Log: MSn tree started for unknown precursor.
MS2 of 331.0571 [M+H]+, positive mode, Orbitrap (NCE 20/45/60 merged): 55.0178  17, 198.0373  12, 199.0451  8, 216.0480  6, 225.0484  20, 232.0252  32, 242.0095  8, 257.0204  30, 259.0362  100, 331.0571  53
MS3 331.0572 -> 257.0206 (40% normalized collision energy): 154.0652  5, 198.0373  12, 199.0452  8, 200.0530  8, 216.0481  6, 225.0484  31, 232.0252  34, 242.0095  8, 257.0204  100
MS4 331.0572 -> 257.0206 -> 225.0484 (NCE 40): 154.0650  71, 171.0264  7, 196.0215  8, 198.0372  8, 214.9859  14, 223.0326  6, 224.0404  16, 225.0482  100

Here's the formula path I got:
C16H15N2O2S2+ -(C3H6O2)-> C13H9N2S2+ -(S)-> C13H9N2S+
Q: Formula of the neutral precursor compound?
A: C16H14N2O2S2
Q: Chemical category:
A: Organoheterocyclic compounds / Thienopyrimidines
Q: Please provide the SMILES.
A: Cc1ccc(-c2csc3ncnc(SCCC(=O)O)c23)cc1
Q: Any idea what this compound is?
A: TTP 22
